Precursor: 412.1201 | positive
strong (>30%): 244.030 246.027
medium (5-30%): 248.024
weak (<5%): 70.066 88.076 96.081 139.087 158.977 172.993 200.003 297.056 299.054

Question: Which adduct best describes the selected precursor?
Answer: [M+H]+
Question: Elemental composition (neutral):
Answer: C19H23Cl2N3O3
Question: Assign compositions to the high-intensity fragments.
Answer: 297.056 C14H15Cl2N2O+; 244.030 C11H12Cl2NO+
Question: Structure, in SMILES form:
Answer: O=C(NC1CCN(C2CC2)C1=O)C(c1cc(Cl)cc(Cl)c1)N1CCOCC1
Question: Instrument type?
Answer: Bruker timsTOF Pro 2
Question: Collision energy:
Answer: 40 eV
Question: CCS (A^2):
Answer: 200.0
